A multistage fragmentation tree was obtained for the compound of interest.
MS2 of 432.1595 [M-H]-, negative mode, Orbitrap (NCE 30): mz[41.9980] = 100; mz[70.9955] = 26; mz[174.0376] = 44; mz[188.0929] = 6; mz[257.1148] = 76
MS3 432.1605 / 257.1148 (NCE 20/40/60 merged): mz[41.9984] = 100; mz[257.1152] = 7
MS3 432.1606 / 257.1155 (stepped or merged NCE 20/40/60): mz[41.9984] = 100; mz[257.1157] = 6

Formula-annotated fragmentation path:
C22H22N7OS-, minus C10H9NS gives C12H13N6O-
C22H22N7OS-, minus C10H9NS gives C12H13N6O-
1. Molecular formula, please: C22H23N7OS
2. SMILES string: Cc1cc(C)n(-c2cc(NCCNC(=O)c3sc(-c4ccccc4)nc3C)ncn2)n1
